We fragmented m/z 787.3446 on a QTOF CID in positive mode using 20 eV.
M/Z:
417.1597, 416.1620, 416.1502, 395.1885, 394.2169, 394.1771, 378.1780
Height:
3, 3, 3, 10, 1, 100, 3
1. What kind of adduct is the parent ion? [2M+H]+
2. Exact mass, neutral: 393.1689
3. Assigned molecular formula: C22H23N3O4
4. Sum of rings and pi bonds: 13
